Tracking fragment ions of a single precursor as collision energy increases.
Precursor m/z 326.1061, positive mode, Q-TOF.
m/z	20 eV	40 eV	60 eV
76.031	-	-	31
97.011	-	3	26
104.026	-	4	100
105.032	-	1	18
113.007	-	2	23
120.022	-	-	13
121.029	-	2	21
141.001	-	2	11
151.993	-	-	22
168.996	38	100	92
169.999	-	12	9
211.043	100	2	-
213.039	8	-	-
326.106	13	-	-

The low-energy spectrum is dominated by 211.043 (C10H11O3S+), the high-energy spectrum by 104.026 (C7H4O+).
Adduct: [M+H]+
Formula: C15H19NO5S
Smiles: C(=O)(O)C1CCN(C(=O)c2ccccc2S(=O)(=O)CCC)C1
